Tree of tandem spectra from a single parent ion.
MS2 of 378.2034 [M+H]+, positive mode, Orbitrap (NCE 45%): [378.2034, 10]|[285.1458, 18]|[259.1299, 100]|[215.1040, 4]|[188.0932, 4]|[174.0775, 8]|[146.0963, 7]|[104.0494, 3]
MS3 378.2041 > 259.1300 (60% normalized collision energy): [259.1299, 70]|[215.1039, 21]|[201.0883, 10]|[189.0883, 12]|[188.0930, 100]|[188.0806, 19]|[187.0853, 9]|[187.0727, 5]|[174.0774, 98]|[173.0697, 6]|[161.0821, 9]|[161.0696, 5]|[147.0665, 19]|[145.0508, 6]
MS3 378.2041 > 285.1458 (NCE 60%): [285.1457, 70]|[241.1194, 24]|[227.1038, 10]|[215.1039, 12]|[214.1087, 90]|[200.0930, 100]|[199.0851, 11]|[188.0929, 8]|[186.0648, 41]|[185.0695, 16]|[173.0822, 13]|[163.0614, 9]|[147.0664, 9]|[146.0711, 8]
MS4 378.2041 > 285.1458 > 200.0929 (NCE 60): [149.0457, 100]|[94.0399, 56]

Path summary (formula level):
C20H24N7O+ -(C8H9N)-> C12H15N6O+
C20H24N7O+ -(C6H7N)-> C14H17N6O+ -(C4H7NO)-> C10H10N5+
FORMULA	C20H23N7O
SMILES	c1ccc(N2CCN(c3nc(N4CCOCC4)c4nccnc4n3)CC2)cc1
